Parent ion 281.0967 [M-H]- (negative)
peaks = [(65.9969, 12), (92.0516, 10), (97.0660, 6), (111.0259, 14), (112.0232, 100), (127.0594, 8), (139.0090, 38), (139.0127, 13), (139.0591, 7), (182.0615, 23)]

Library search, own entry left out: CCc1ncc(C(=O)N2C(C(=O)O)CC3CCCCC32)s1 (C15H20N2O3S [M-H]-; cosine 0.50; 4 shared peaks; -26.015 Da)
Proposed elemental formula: C13H18N2O3S
Label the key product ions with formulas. 139.0090 C6H5NOS-; 112.0232 C5H6NS-; 65.9969 C3NO-
How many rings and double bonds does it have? 6
Can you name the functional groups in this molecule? carboxylic acid; amide; thiazole
Suggested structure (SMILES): C(C)c1ncc(C(=O)NC2(C(=O)O)CCCCC2)s1
Which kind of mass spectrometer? Bruker timsTOF Pro 2
CE: 60 eV
Collision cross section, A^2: 170.4
